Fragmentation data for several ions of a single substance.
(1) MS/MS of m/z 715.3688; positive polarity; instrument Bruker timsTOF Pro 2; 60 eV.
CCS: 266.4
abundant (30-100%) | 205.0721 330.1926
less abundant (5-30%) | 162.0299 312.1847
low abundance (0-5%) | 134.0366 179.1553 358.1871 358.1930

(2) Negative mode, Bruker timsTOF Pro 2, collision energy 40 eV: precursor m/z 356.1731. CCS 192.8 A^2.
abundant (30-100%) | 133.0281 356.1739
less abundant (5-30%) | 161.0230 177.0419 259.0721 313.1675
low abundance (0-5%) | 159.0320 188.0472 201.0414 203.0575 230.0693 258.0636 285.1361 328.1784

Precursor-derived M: 357.1808 from 715.3688 as [2M+H]+; 357.1804 from 356.1731 as [M-H]-.
Formula: C18H23N5O3
Fragments: from the [M-H]- precursor, 328.1784 C17H22N5O2-; 313.1675 C17H21N4O2-; 259.0721 C11H9N5O3-; 258.0636 C11H8N5O3-; 177.0419 C7H5N4O2-
Smiles: N1CCN(C(=O)c2ccc3[nH]c(=O)[nH]c3n2)C(CC2CCCCC2)C1=O
